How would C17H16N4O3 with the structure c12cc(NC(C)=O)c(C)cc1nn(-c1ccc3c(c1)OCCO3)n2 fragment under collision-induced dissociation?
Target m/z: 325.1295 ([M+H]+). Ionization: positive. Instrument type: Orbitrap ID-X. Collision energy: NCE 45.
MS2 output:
w (below 5%): m/z 238.086; 227.091; 183.067; 191.092 [C9H11N4O+]; 266.093 [C15H12N3O2+]
m (5-30%): m/z 119.060; 284.103; 150.055; 199.087; 240.089; 269.104 [C14H13N4O2+]; 109.028 [C6H5O2+]; 184.063; 94.065; 136.051; 268.096; 91.054 [C7H7+]; 307.120 [C17H15N4O2+]
s (above 30% of base peak): m/z 283.120 [C15H15N4O2+]; 325.130 [C17H17N4O3+]
